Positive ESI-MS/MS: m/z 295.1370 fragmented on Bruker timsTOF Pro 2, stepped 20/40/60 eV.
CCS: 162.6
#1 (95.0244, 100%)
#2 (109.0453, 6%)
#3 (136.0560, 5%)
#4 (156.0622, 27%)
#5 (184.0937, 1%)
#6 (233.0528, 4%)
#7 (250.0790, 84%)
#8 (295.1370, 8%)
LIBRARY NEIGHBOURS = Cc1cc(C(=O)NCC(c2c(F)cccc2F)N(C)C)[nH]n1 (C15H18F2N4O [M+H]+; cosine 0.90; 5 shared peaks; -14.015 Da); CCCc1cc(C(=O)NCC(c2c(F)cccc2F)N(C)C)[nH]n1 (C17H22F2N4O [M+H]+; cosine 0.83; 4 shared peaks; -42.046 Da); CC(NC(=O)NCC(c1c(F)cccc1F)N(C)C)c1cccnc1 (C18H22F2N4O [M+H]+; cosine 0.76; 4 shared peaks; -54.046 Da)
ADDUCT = [M+H]+
CANDIDATE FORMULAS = C16H20ClFN2 (-0.6 ppm), C14H16F2N4O (+1.7 ppm), C13H21ClF2N2O (-4.5 ppm); 25 CHNOPSFCl formulas within 10 ppm
FORMULA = C14H16F2N4O
FRAGMENTS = 250.0790 C12H10F2N3O+, 156.0622 C8H8F2N+, 136.0560 C8H7FN+, 109.0453 C7H6F+, 95.0244 C4H3N2O+
SMILES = CN(C)C(CNC(=O)c1cc[nH]n1)c1c(F)cccc1F
NAME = N-[2-(2,6-difluorophenyl)-2-(dimethylamino)ethyl]-1H-pyrazole-3-carboxamide
